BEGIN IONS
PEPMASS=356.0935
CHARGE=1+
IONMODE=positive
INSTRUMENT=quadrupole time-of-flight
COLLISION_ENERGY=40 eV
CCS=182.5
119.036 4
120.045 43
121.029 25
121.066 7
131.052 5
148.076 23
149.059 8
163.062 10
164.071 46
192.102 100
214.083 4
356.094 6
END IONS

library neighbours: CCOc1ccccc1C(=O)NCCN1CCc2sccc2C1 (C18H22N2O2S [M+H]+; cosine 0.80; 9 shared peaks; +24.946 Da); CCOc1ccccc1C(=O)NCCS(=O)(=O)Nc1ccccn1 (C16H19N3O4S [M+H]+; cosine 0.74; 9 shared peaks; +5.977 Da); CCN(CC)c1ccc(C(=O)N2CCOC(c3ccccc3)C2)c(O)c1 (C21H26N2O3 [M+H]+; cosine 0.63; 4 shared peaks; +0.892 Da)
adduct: [M+Na]+
neutral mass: 333.1035
formula: C17H19NO4S
precursor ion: C17H19NNaO4S+
fragments: 192.102 C11H14NO2+, 164.071 C9H10NO2+, 120.045 C7H6NO+
smiles: CCOc1ccccc1C(=O)NCCS(=O)(=O)c1ccccc1
name: N-[2-(benzenesulfonyl)ethyl]-2-ethoxybenzamide
